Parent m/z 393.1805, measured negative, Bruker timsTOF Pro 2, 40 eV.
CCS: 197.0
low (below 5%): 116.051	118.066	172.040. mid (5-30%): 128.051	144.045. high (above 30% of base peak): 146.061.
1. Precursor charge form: [M-H]-
2. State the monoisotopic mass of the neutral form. 394.1893
3. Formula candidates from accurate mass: C16H23FN8O3 (+0.2 ppm), C18H27ClN6O2 (-1.6 ppm), C23H26N2O4 (-3.8 ppm), C16H26ClF3N6 (+4.6 ppm), C12H27FN10S2 (+8.2 ppm); 94 CHNOPSFCl formulas within 10 ppm
4. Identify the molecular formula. C23H26N2O4
5. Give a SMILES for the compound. c12ccccc1C(C(=O)NCc1ccc(COC3CCOCC3)cc1)CC(=O)N2
6. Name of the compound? N-({4-[(oxan-4-yloxy)methyl]phenyl}methyl)-2-oxo-1,2,3,4-tetrahydroquinoline-4-carboxamide
